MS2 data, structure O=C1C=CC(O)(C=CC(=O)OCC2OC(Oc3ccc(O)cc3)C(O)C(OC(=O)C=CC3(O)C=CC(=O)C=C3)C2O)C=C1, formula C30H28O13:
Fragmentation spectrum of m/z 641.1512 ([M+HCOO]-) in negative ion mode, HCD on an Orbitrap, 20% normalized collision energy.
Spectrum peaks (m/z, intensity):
109.0293	35	C6H5O2-
161.0241	89	C9H5O3-
179.0347	100	C9H7O4-
323.0753	44	C15H15O8-
415.1015	79	C21H19O9-
485.1085	59	C24H21O11-
595.1451	30	C30H27O13-
